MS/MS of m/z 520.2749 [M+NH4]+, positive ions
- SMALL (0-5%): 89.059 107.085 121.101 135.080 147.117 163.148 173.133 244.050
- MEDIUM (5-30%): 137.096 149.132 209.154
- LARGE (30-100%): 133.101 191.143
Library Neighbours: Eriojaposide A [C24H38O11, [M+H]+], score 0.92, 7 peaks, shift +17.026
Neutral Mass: 502.2414
Candidate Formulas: C24H38O11 (-0.7 ppm), C21H38F3N2O6P (-1.8 ppm), C16H36ClF5N8S (+3.7 ppm), C23H42ClF3N2S2 (-3.8 ppm); 116 CHNOPSFCl formulas within 5 ppm
Formula: C24H38O11
Fragments: 209.154 C13H21O2+, 191.143 C13H19O+, 173.133 C13H17+, 163.148 C12H19+, 149.132 C11H17+, 137.096 C9H13O+, 133.101 C10H13+
Np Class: Terpenoids > Apocarotenoids
Groups: ketone, alcohol, glycoside
Smiles: CC1=CC(=O)CC(C)(C)C1C=CC(C)OC1OC(CO)C(O)C(O)C1OC1OCC(O)(CO)C1O
Name: Salvionoside B
Instrument: Orbitrap ID-X
Collision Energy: 30% (normalized)
